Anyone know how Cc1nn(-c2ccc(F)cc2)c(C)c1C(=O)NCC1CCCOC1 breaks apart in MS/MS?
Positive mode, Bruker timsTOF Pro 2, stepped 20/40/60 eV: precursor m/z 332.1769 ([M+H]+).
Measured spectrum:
strong (>30%): 191.0985 217.0777 332.1771
medium (5-30%): 135.0487 136.0567 148.0566
weak (<5%): 95.0298 122.0412 151.0676 174.0594 177.0504 189.0826 190.0764
CCS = 183.3
